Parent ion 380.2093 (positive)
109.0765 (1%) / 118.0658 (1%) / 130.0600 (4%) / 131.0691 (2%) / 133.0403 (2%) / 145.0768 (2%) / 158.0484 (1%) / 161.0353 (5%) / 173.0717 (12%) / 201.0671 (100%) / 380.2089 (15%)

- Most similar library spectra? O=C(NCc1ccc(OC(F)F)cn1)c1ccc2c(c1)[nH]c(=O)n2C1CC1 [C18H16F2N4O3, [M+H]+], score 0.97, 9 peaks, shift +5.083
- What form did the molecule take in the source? [M+H]+
- exact_mass_neutral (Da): 379.2008
- Possible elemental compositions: C21H25N5O2 (+3.2 ppm), C18H26F5N3 (-7.0 ppm), C15H30ClN5O4 (+8.9 ppm); 41 CHNOPSFCl formulas within 10 ppm
- What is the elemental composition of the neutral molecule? C21H25N5O2
- What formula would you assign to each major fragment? 201.0671 C11H9N2O2+; 173.0717 C10H9N2O+; 161.0353 C8H5N2O2+
- Unsaturation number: 12
- Can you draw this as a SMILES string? n1(C2CC2)c(=O)[nH]c2cc(C(=O)N3CCC(c4ccnn4CC)CC3)ccc21
- Instrument: Bruker timsTOF Pro 2
- Energy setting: 20/40/60 eV combined
- CCS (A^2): 203.7
